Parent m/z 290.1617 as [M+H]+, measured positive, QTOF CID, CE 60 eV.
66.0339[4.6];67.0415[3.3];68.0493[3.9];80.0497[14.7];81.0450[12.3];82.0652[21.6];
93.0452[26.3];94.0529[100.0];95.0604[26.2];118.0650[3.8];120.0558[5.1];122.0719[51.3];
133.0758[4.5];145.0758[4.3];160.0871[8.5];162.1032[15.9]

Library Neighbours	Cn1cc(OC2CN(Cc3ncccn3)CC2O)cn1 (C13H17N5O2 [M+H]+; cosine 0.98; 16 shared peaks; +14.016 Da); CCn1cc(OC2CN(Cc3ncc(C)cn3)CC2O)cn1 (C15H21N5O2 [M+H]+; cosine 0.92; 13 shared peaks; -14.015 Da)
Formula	C14H19N5O2
Smiles	CCn1cc(OC2CN(Cc3ncccn3)CC2O)cn1
